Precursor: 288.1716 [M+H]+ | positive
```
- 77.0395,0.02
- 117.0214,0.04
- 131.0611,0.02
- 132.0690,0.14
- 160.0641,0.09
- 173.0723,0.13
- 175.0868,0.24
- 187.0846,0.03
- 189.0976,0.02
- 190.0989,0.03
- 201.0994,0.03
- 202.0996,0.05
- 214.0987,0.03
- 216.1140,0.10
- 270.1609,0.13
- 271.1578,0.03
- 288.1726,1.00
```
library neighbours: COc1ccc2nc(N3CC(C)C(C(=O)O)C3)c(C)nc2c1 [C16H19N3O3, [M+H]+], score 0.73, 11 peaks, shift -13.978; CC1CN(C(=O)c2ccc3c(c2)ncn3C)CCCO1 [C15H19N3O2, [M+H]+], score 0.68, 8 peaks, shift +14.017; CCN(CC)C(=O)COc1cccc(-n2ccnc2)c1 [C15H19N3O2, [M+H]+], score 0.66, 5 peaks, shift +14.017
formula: C16H21N3O2
diagnostic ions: 77.0395 = phenyl
smiles: c1(N2CCCC(O)CC2)nc2ccc(OC)cc2nc1C
instrument: Bruker timsTOF Pro 2
collision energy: 20/40/60 eV combined
ccs: 168.3
